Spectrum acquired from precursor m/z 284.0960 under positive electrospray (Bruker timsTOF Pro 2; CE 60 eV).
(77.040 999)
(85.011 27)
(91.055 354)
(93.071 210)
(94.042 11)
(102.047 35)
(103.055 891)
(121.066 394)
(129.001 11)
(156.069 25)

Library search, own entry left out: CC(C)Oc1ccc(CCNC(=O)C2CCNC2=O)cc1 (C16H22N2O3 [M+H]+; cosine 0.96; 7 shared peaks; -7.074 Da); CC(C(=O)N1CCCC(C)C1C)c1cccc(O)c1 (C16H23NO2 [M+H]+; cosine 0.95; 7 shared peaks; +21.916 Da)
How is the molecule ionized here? [M+H]+
Monoisotopic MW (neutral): 283.0878
Neutral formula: C13H17NO4S
Annotate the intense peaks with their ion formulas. 121.066 C8H9O+, 103.055 C8H7+, 102.047 C8H6+, 93.071 C7H9+, 91.055 C7H7+, 77.040 C6H5+
Key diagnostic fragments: 91.055 = benzyl/tropylium, 77.040 = phenyl
Give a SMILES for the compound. O=C(NCCc1ccccc1O)C1CCS(=O)(=O)C1
